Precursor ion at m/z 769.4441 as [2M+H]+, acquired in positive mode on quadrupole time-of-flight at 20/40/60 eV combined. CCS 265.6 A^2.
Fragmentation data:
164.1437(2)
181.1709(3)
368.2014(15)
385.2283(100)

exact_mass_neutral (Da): 384.2195. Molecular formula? C18H32N4O3S. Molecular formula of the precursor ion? C36H65N8O6S2+. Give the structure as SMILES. CS(=O)(=O)N1CCCC(NC(=O)NCC2(N)C3CC4CC(C3)CC2C4)C1.
